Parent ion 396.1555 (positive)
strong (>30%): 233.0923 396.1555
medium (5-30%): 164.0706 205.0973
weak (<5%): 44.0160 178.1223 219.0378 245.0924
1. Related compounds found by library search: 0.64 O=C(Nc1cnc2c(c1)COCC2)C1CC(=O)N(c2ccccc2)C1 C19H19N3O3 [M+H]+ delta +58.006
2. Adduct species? [M+H]+
3. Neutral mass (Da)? 395.1481
4. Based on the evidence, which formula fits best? C21H21N3O5
5. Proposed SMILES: O=C(Nc1cnc2c(c1)COCC2)C1CC(=O)N(c2ccc3c(c2)OCCO3)C1
6. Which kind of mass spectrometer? Orbitrap ID-X
7. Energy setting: NCE 20%
